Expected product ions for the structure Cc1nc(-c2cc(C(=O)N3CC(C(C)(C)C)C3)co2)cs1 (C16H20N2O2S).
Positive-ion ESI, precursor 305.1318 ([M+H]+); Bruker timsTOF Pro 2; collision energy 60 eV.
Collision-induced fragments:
# mz|Relative intensity|ion
79.019|2.6|C5H3O+
92.050|3.0|C6H6N+
94.996|86.7|
97.012|5.4|
98.006|3.2|C4H4NS+
109.011|5.0|
122.991|14.1|
126.002|12.9|
136.023|100.0|C7H6NS+
164.018|44.1|C8H6NOS+
192.012|13.9|C9H6NO2S+
Ion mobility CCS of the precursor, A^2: 178.1
